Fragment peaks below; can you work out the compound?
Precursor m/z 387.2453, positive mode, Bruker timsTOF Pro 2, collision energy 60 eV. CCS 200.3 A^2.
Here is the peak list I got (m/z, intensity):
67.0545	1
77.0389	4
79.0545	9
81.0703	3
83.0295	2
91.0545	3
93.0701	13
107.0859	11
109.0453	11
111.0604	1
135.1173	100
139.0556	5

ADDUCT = [M+H]+
FORMULA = C23H31FN2O2
SMILES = COc1ccc(F)cc1CN1CCN(C(=O)C23CC4CC(CC(C4)C2)C3)CC1
